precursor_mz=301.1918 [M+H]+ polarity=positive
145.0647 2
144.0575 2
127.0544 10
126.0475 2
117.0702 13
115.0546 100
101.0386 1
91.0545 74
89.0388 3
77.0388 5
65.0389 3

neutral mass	300.1838
formula	C18H24N2O2
fragments	127.0544 C10H7+; 117.0702 C9H9+; 115.0546 C9H7+; 91.0545 C7H7+; 77.0388 C6H5+
diagnostic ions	91.0545 = benzyl/tropylium; 77.0388 = phenyl
smiles	C#CCOc1ccccc1CN(C)C(C)C(=O)N1CCCC1
name	2-[methyl({[2-(prop-2-yn-1-yloxy)phenyl]methyl})amino]-1-(pyrrolidin-1-yl)propan-1-one
instrument	Bruker timsTOF Pro 2
collision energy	60 eV
ccs	170.0
